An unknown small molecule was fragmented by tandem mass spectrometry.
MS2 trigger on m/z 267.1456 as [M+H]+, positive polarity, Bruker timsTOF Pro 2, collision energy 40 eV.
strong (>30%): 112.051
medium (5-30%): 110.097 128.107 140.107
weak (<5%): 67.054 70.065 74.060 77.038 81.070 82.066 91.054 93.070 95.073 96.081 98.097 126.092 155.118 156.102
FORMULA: C12H18N4O3
SMILES: Cn1cnn(CC(=O)N2CCCC3COCC32)c1=O
